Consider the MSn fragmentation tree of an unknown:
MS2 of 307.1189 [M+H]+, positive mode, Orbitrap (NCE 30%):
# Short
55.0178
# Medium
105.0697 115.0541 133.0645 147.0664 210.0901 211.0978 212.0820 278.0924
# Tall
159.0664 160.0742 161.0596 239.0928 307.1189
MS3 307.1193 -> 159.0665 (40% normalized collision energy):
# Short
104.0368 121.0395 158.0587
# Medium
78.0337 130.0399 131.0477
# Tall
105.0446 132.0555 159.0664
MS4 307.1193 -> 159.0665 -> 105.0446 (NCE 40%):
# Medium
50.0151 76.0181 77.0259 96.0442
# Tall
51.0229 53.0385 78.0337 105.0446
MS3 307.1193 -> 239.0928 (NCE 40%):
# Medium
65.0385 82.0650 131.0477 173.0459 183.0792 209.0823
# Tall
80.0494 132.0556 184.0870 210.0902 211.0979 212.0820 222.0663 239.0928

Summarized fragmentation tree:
C17H15N4O2+ -(C9H8O2)-> C8H7N4+ -(C2H2N2)-> C6H5N2+
C17H15N4O2+ -(C4H4O)-> C13H11N4O+
Formula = C17H14N4O2
Smiles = c12ccncc1ncnc2NCC(c1ccco1)c1ccco1
Name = N-[2,2-Bis(furan-2-yl)ethyl]pyrido[3,4-d]pyrimidin-4-amine
